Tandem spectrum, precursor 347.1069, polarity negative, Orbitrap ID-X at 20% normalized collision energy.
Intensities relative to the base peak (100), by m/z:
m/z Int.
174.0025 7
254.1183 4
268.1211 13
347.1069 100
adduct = [M-H]-
formula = C17H20N2O4S
groups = amide, sulfonamide, benzene ring, pyrrolidine, furan
name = N-methyl-4-[3-(2-methylphenyl)pyrrolidine-1-carbonyl]furan-2-sulfonamide
smiles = CNS(=O)(=O)c1cc(C(=O)N2CCC(c3ccccc3C)C2)co1
